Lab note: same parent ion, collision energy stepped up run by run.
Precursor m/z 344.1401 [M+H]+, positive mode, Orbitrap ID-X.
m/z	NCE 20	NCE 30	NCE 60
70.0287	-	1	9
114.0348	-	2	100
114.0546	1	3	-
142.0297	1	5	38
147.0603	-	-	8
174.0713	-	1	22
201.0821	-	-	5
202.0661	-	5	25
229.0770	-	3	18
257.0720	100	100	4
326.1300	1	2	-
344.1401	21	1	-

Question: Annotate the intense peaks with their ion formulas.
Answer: 257.0720 C14H10FN2O2+, 229.0770 C13H10FN2O+
Question: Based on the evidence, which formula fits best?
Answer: C18H18FN3O3
Question: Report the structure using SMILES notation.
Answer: Cc1ccc(NC(=O)c2ccc(F)cn2)cc1C(=O)N1CCOCC1
